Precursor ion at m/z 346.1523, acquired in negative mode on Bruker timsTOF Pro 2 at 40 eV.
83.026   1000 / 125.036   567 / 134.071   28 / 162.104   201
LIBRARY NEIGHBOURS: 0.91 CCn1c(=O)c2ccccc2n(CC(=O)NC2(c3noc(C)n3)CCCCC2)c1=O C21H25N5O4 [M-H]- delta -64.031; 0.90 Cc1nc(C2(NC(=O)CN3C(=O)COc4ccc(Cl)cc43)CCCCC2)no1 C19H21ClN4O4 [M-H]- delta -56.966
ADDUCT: [M-H]-
CANDIDATE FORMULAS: C16H21N5O4 (+0.6 ppm), C9H27ClN7O3P (-1.7 ppm), C11H19F2N9O2 (-9.8 ppm); 47 CHNOPSFCl formulas within 10 ppm
FORMULA: C16H21N5O4
FRAGMENTS: 162.104 C9H12N3-; 125.036 C5H5N2O2-; 83.026 C3H3N2O-
GROUPS: amide, pyrimidine
SMILES: C1CCCC(NC(=O)Cn2ccc(=O)n(C)c2=O)(c2noc(C)n2)C1
